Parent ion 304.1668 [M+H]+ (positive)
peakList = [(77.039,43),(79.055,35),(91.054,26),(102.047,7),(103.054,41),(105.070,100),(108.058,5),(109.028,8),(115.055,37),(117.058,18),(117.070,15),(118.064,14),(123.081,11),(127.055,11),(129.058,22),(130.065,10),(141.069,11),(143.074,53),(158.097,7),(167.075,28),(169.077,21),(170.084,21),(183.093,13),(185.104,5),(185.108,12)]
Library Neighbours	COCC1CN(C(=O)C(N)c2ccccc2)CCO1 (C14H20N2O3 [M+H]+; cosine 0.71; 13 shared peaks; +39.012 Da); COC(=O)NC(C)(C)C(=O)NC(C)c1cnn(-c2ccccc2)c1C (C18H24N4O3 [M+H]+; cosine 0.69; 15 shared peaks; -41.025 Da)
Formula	C16H21N3O3
Precursor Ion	C16H22N3O3+
Fragments	115.055 C9H7+; 105.070 C8H9+; 103.054 C8H7+; 79.055 C6H7+; 77.039 C6H5+
Diagnostic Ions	77.039 = phenyl
Smiles	Cc1cc(C)cc(OCCC(=O)NC(C)c2nc(C)no2)c1
Instrument	Bruker timsTOF Pro 2
Collision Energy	60 eV
Ccs	171.1
